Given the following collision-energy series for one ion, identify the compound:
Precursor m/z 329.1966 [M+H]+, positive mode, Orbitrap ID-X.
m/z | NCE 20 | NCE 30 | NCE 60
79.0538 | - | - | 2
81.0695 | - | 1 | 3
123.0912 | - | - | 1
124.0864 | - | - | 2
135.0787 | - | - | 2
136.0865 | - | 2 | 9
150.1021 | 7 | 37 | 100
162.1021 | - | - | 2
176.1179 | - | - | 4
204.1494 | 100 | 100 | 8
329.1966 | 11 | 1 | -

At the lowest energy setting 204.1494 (C12H18N3+) is the base peak; at the highest, 150.1021 (C8H12N3+) is.
1. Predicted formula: C18H24N4O2
2. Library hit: 5-ethyl-2-(3-{[(6-methoxypyridin-2-yl)oxy]methyl}piperidin-1-yl)pyrimidine
3. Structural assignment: COc1cccc(OCC2CCCN(c3ncc(CC)cn3)C2)n1
